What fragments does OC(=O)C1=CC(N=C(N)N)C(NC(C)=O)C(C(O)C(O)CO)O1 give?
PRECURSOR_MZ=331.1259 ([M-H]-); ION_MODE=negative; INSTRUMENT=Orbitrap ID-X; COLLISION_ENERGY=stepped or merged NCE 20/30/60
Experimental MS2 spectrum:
strong (>30%): 58.0294 [C2H4NO-] 126.0555 [C6H8NO2-] 138.0555 [C7H8NO2-] 168.0659 [C8H10NO3-] 313.1140 [C12H17N4O6-] 331.1242 [C12H19N4O7-]
medium (5-30%): 41.9981 [CNO-] 59.0134 [C2H3O2-] 94.0406 [C4H4N3-] 96.0451 [C5H6NO-] 108.0451 [C6H6NO-] 109.0290 [C6H5O2-] 124.0511 [C5H6N3O-] 138.0303 [C5H4N3O2-] 166.0615 [C7H8N3O2-] 180.0659 [C9H10NO3-]
